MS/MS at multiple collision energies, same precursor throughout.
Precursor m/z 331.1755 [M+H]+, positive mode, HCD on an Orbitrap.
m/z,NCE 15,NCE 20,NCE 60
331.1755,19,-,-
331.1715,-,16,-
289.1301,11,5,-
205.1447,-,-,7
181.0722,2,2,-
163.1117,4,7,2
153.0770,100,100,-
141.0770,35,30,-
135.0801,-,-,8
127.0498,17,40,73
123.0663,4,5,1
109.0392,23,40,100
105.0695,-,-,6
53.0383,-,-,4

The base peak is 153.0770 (C6H9N4O+) when the collision energy is low and 109.0392 (C5H5N2O+) when it is high.
FRAGMENTS: 289.1301 C14H17N4O3+; 153.0770 C6H9N4O+; 141.0770 C5H9N4O+; 109.0392 C5H5N2O+
FORMULA: C17H22N4O3
SMILES: Cc1ccc(C(C)C)c(OCC(=O)NNC(=O)c2cc(C)[nH]n2)c1
